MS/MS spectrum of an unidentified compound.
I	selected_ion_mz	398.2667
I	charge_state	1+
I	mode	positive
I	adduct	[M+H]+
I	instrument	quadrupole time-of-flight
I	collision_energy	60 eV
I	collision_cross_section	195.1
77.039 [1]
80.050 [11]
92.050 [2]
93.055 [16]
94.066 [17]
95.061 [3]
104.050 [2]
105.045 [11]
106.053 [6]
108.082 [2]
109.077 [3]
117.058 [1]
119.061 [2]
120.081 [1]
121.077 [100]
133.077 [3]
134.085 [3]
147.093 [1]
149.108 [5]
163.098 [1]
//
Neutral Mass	397.2590
Precursor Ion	C21H32N7O+
Fragments	149.108 C9H13N2+, 121.077 C7H9N2+, 106.053 C6H6N2+, 105.045 C6H5N2+, 80.050 C5H6N+
Formula	C21H31N7O
Rdbe	10
Groups	amide; secondary amine; aniline nitrogen; pyrrolidine; pyrazole; pyrimidine
Smiles	CNC(=O)c1nc(C)c(C)c(N2CCC(NCc3c(C4CCC4)cnn3C)C2)n1
